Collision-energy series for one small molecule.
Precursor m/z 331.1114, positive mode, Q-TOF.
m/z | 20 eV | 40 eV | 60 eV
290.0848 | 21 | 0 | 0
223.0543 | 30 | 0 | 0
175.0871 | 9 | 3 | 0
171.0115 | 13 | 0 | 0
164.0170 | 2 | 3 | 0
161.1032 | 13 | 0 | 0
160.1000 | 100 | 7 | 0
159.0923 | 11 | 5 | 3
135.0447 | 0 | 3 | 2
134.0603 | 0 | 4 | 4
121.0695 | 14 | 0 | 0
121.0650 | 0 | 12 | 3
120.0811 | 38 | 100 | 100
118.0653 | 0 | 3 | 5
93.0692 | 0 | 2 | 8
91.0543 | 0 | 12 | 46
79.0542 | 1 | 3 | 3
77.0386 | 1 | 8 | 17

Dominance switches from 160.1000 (C10H12N2+) to 120.0811 (C8H10N+) across the collision energy range.
Question: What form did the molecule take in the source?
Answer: [M+H]+
Question: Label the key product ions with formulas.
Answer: 290.0848 C15H16NO3S+; 223.0543 C10H11N2O2S+; 171.0115 C7H7O3S+; 160.1000 C10H12N2+; 159.0923 C10H11N2+; 120.0811 C8H10N+; 91.0543 C7H7+; 77.0386 C6H5+
Question: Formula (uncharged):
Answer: C17H18N2O3S
Question: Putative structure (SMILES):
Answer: COc1ccccc1S(=O)(=O)N(CCC#N)c1cccc(C)c1
